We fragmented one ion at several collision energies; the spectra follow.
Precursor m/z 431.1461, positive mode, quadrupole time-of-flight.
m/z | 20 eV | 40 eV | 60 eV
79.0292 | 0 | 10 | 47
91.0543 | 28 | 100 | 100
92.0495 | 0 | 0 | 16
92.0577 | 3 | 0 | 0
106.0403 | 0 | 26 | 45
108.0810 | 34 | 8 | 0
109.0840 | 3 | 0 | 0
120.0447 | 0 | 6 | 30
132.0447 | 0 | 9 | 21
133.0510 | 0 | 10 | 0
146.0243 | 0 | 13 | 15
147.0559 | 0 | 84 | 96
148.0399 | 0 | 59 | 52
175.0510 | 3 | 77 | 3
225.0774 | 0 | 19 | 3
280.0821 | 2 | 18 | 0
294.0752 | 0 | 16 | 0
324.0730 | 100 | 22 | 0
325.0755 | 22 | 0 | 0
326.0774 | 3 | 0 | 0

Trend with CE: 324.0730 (C15H10N5O4+) dominant early, 91.0543 (C7H7+) dominant late.
1. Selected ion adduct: [M+H]+
2. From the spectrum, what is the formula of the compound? C22H18N6O4
3. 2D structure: c1ccc(CNC(=O)c2ccccc2NC(=O)Cn2c(-c3ncccn3)noc2=O)cc1
4. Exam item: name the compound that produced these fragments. N-benzyl-2-{2-[5-oxo-3-(pyrimidin-2-yl)-4,5-dihydro-1,2,4-oxadiazol-4-yl]acetamido}benzamide
